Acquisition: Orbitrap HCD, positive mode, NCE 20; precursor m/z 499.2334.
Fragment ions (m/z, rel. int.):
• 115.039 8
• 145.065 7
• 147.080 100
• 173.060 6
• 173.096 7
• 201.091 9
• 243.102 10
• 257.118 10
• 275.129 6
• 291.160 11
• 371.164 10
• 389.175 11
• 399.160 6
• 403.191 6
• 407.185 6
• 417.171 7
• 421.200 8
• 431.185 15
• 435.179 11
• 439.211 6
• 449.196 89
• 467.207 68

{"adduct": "[M+H]+", "fragments": "467.207 C27H31O7+, 449.196 C27H29O6+, 431.185 C27H27O5+, 389.175 C25H25O4+, 147.080 C10H11O+", "neutral_losses": "CH4O (methanol) to 467.207", "formula": "C28H34O8", "rdbe": "12", "smiles": "COC(=O)CC1C2(C)C3=C(C)C(c4ccoc4)CC3OC2C(O)C2C(C)(C(=O)OC)C=CC(=O)C21C", "name": "Deacetylnimbin", "main_genus": "Azadirachta"}
